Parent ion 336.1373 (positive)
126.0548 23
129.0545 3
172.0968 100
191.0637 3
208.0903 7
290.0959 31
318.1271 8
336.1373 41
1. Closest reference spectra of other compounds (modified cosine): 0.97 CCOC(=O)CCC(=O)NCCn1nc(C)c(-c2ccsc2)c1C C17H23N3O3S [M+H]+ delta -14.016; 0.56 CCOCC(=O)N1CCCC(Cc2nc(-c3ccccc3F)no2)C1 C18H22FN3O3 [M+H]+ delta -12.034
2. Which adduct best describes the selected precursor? [M+H]+
3. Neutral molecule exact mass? 335.1304
4. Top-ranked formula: C16H21N3O3S
5. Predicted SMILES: CCOC(=O)CCC(=O)NCCn1nc(-c2cccs2)cc1C
6. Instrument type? Orbitrap ID-X
7. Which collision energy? NCE 20
